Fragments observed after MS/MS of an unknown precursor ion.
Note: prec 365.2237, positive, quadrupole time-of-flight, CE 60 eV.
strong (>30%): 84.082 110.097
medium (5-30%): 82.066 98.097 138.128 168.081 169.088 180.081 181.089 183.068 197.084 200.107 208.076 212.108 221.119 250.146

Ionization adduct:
[M+H]+
Based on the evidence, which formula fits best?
C23H28N2O2
Suggested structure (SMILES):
COc1ccc(-c2ccccc2NC(=O)C2CCCN(C3CCC3)C2)cc1
